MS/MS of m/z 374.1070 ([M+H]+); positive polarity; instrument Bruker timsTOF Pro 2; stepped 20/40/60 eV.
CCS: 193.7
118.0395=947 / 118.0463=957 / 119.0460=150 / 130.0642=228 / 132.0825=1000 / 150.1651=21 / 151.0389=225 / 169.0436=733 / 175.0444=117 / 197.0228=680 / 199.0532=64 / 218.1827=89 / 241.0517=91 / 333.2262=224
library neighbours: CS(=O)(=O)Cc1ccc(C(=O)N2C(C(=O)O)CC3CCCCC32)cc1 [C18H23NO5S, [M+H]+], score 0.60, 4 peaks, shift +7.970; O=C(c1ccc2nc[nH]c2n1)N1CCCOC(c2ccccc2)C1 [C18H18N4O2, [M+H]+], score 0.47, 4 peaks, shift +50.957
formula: C19H19NO5S
smiles: CS(=O)(=O)Cc1cccc(C(=O)N2Cc3ccccc3CC2C(=O)O)c1
